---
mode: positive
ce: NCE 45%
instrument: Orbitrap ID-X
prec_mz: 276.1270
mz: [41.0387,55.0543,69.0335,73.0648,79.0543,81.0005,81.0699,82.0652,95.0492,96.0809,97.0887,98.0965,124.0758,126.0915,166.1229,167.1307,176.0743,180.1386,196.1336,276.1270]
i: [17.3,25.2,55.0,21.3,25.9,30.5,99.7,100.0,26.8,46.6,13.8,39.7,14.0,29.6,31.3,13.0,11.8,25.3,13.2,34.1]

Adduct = [M+H]+
Neutral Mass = 275.1191
Formula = C12H21NO4S
Precursor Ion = C12H22NO4S+
Fragments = 166.1229 C10H16NO+; 126.0915 C7H12NO+; 98.0965 C6H12N+; 96.0809 C6H10N+; 82.0652 C5H8N+; 81.0699 C6H9+; 81.0005 CH5O2S+; 69.0335 C4H5O+
Smiles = CC1(C(=O)N2CCC(CS(C)(=O)=O)CC2)COC1
